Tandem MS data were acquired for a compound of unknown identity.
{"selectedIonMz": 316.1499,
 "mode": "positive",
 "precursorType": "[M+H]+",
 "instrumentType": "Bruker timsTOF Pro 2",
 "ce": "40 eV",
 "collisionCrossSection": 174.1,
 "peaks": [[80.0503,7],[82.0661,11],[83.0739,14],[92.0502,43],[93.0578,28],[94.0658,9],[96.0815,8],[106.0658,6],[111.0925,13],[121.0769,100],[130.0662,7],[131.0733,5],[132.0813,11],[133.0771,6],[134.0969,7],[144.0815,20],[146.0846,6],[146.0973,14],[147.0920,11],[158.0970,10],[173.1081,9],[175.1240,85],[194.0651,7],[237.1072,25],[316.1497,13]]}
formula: C14H22FN3O2S
groups: tertiary amine; sulfonamide; pyridine; piperidine
smiles: O=S(=O)(CCCF)NC1CCN(Cc2ccccn2)CC1
